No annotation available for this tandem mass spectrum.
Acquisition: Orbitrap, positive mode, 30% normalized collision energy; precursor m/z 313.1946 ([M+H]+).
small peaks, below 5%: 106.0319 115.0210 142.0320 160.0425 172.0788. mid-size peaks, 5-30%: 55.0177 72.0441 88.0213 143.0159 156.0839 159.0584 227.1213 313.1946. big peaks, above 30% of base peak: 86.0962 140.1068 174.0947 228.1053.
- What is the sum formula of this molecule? C16H28N2O2S
- Structure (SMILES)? C1CCC(NC(=O)CCSCCC(=O)NC2CCCC2)C1
- Exam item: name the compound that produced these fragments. N-cyclopentyl-3-[3-(cyclopentylamino)-3-oxopropyl]sulfanylpropanamide
